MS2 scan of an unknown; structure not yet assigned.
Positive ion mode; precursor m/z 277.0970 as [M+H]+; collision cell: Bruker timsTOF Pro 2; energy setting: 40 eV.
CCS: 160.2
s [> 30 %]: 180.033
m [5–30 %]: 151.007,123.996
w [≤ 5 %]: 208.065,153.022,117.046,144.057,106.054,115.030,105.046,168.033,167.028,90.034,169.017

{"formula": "C12H13ClN6", "groups": "aniline nitrogen; nitrile; pyridine; aryl chloride", "smiles": "Cc1nc(NCCCn2ccnn2)c(Cl)cc1C#N"}
